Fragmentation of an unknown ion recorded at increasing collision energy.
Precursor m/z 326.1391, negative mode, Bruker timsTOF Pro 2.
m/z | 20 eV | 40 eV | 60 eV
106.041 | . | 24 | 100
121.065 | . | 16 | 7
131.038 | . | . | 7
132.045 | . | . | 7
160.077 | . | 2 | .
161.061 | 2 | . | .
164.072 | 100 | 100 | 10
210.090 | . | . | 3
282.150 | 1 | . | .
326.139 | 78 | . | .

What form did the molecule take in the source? [M-H]-. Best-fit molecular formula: C19H21NO4. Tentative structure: c1(OC)cccc(C(=O)NC(CC(=O)O)c2cccc(C)c2)c1C.
